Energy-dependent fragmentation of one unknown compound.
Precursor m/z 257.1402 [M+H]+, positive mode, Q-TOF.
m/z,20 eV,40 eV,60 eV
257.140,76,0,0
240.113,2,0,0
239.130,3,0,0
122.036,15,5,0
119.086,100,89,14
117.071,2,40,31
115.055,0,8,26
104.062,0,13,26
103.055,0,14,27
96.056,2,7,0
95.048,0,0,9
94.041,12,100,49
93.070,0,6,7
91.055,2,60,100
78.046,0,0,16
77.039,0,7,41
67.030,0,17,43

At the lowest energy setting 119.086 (C9H11+) is the base peak; at the highest, 91.055 (C7H7+) is.
Determine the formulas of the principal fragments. 122.036 C5H4N3O+; 119.086 C9H11+; 117.071 C9H9+; 115.055 C9H7+; 104.062 C8H8+; 103.055 C8H7+; 94.041 C4H4N3+; 91.055 C7H7+
Based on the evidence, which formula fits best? C14H16N4O
Predicted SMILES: Cc1ccc(CCNC(=O)c2nccnc2N)cc1
